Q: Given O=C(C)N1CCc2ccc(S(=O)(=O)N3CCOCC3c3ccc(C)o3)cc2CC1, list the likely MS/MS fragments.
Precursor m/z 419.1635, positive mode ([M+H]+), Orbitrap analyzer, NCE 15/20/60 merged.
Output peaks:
Mz 323.107 Int 3
Mz 295.112 Int 2
Mz 204.102 Int 2
Mz 188.107 Int 2
Mz 173.083 Int 2
Mz 167.094 Int 100
Mz 166.086 Int 8
Mz 162.091 Int 8
Mz 146.096 Int 5
Mz 136.075 Int 34
Mz 131.073 Int 2
Mz 94.065 Int 7
Mz 43.018 Int 5
